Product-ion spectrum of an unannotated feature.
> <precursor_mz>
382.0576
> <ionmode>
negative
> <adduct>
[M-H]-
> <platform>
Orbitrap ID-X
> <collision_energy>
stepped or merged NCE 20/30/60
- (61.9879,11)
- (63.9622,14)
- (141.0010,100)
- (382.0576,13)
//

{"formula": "C17H18FNO4S2", "smiles": "c1(CS(=O)(=O)N2CCC(S(=O)(=O)c3ccccc3)C2)cccc(F)c1"}
